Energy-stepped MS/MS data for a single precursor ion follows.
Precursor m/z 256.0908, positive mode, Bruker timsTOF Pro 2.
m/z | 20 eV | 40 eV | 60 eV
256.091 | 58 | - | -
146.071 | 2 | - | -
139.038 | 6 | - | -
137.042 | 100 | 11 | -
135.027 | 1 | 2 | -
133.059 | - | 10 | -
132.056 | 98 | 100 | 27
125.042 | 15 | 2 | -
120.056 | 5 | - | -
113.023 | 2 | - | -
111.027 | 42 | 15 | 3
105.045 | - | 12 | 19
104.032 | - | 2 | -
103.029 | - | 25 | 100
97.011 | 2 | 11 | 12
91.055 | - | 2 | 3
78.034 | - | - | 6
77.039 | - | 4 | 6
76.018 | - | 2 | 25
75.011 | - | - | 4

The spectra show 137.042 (C8H9S+) as the strongest signal at low energy, with 103.029 (C6H3N2+) taking its place at high energy.
{"adduct": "[M+H]+", "fragments": "137.042 C8H9S+, 132.056 C7H6N3+, 125.042 C7H9S+, 111.027 C6H7S+, 105.045 C6H5N2+, 103.029 C6H3N2+, 97.011 C5H5S+, 76.018 C5H2N+", "formula": "C14H13N3S", "smiles": "CC1c2ccsc2CCN1c1ccc(C#N)cn1"}
